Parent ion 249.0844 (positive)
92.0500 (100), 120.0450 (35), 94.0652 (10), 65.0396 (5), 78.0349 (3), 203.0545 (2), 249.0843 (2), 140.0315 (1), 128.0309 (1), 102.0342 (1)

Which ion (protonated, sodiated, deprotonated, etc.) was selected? [M+H]+. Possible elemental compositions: C8H8N8O2 (+0.4 ppm), C15H14ClF (+1.3 ppm), C13H10F2N2O (+4.0 ppm), C7H12N4O6 (+5.8 ppm), C8H16F3O3P (-7.2 ppm); 19 CHNOPSFCl formulas within 10 ppm. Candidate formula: C13H10F2N2O. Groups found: amide, benzene ring, pyridine, aryl fluoride. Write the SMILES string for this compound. Cc1ncccc1C(=O)Nc1cccc(F)c1F. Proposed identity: N-(2,3-difluorophenyl)-2-methylpyridine-3-carboxamide. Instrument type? Bruker timsTOF Pro 2. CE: 40 eV. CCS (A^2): 154.0.
